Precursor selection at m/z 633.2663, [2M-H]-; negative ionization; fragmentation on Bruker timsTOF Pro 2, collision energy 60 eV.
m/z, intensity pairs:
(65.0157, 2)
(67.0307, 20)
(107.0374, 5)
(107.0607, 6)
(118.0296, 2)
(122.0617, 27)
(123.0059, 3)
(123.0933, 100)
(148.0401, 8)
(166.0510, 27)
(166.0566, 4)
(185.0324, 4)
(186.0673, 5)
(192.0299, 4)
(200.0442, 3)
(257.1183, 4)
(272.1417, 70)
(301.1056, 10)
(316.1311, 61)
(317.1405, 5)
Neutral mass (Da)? 317.1376. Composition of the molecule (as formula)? C16H19N3O4. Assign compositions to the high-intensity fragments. 316.1311 C16H18N3O4-; 272.1417 C15H18N3O2-; 166.0510 C8H8NO3-; 148.0401 C8H6NO2-; 123.0933 C7H11N2-; 122.0617 C7H8NO-; 107.0607 C6H7N2-; 67.0307 C3H3N2-. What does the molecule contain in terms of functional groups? carboxylic acid; amide; methoxy; benzene ring; pyrazole. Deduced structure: CC(C)(C)n1cc(C(=O)Nc2ccc(C(=O)O)c(OC)c2)cn1.
